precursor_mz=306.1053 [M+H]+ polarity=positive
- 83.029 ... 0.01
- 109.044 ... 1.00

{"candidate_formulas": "C16H17FNO2P (-0.2 ppm), C17H17ClFNO (-0.8 ppm), C9H21ClFN3O3S (+1.3 ppm); 22 CHNOPSFCl formulas within 5 ppm", "formula": "C17H17ClFNO", "smiles": "Fc1ccccc1COc1ccc(Cl)cc1CNC1CC1", "instrument": "Orbitrap ID-X", "collision_energy": "NCE 60%"}
